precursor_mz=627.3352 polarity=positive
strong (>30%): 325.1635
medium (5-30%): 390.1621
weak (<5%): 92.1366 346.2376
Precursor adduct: [2M+Na]+. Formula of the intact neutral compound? C16H22N4O2. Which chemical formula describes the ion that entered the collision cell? C32H44N8NaO4+. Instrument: Bruker timsTOF Pro 2. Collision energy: 20 eV. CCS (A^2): 240.9.
